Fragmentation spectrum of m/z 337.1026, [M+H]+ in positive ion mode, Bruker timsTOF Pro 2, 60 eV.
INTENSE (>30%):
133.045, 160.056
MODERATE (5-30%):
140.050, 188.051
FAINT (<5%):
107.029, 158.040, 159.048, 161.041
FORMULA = C16H17FN2O3S
NAME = 3-[3-(ethanesulfonyl)azetidine-1-carbonyl]-4-(4-fluorophenyl)-1H-pyrrole
SMILES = CCS(=O)(=O)C1CN(C(=O)c2c[nH]cc2-c2ccc(F)cc2)C1
